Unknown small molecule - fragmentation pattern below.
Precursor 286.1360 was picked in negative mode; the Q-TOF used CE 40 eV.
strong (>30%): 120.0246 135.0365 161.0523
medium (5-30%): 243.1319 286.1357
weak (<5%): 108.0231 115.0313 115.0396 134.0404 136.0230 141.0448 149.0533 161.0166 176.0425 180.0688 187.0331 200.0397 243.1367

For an [M-H]- ion, the uncharged species has mass 286.1360 + 1.0073 = 287.1433 Da.
Accurate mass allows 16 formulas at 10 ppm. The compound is C16H18FN3O (-0.4 ppm, 9 rings plus double bonds).
Can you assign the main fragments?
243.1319 C15H16FN2-, loss of isocyanic acid (CHNO)
161.0523 C9H6FN2-, loss of C7H11NO
135.0365 C7H4FN2-, loss of C9H13NO
120.0246 C7H3FN-, loss of C9H14N2O
Structure: N#Cc1c(F)cccc1N1C(C(N)=O)CC2CCCCC21 (C16H18FN3O).
